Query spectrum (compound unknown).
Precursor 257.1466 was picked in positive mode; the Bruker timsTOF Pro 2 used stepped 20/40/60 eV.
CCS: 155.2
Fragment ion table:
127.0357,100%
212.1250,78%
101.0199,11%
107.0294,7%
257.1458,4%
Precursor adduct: [M+H]+
Which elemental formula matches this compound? C13H18F2N2O
What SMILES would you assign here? NC(=O)C(NCc1cccc(F)c1F)C(C)(C)C
